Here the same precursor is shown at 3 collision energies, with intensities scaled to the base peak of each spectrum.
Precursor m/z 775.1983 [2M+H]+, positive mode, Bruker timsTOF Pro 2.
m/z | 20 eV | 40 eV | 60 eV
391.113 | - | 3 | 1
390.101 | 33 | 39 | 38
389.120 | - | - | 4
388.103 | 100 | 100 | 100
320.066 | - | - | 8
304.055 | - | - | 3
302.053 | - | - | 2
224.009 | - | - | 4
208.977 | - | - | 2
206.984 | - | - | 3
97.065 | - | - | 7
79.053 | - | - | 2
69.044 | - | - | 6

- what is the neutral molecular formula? C17H17ClF3N3O2
- SMILES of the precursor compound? O=C(NC1CC(Cn2ccnc2)CC1O)c1cc(Cl)cc(C(F)(F)F)c1
